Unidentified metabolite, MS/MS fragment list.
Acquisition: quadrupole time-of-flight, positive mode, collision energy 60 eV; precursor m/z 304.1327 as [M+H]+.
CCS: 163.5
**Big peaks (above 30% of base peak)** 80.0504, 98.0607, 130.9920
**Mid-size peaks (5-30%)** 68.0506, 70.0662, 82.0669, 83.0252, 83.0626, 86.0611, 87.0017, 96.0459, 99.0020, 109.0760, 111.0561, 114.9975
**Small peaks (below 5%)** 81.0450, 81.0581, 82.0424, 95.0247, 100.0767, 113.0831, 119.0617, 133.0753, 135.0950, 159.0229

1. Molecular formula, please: C12H21N3O4S
2. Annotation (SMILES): N1(S(=O)(=O)c2ccnn2CC)CC(OC)CC1COC
